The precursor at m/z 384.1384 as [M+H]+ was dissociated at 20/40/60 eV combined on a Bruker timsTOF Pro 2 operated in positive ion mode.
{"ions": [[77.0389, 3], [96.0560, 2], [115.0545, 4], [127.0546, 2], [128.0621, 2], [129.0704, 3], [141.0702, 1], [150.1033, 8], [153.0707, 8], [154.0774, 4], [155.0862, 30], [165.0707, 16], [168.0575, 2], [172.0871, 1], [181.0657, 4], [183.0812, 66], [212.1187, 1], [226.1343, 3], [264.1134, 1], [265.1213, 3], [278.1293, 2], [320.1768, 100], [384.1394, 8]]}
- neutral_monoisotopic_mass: 383.1304
- Possible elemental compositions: C20H21N3O3S (+2.0 ppm), C14H23ClF5NO3 (+6.4 ppm), C10H22ClF4N7S (+7.6 ppm); 112 CHNOPSFCl formulas within 10 ppm
- What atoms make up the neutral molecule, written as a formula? C20H21N3O3S
- Formula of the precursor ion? C20H22N3O3S+
- Diagnostic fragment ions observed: 77.0389 = phenyl
- What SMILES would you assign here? c1cccc(Oc2ccccc2CS(=O)(=O)c2nnc3n2CCCCC3)c1
